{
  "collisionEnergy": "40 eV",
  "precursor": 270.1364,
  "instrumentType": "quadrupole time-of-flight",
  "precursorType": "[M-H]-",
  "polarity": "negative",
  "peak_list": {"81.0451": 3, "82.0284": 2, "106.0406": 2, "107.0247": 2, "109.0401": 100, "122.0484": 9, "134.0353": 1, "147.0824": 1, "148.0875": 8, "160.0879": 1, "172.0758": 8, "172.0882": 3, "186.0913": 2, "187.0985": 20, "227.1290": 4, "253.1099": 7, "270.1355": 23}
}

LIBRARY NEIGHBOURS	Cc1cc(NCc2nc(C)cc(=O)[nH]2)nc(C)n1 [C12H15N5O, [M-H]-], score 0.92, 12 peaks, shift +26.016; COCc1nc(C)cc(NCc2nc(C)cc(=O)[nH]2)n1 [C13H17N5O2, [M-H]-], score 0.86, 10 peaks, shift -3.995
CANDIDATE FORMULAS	C14H17N5O (+1.4 ppm), C11H18FN5O2 (-2.9 ppm), C14H25NS2 (+3.1 ppm); 14 CHNOPSFCl formulas within 10 ppm
FORMULA	C14H17N5O
FRAGMENTS	253.1099 C14H13N4O-; 148.0875 C8H10N3-; 109.0401 C5H5N2O-
RDBE	9
SMILES	Cc1cc(NCc2nc(C)cc(=O)[nH]2)nc(C2CC2)n1
